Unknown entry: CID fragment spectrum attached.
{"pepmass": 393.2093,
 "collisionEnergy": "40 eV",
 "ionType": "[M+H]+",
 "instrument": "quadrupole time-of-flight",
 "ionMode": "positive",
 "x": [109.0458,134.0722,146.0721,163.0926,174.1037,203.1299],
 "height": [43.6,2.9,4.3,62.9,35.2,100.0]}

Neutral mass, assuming [M+H]+: 393.2093 - 1.0073 = 392.2020 Da.
Of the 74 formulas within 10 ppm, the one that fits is C23H25FN4O (+2.0 ppm, RDBE 13).
Assign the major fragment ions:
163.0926 C11H12F+, loss of C12H14N4O
109.0458 C7H6F+, loss of C16H20N4O; fluorobenzyl
Substructures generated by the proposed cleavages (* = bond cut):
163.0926 *C1(c2ccc(F)cc2)CCCC1
Output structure O=C(N1CCCC(c2nnc3ccccn23)C1)C1(c2ccc(F)cc2)CCCC1, formula C23H25FN4O.
Positional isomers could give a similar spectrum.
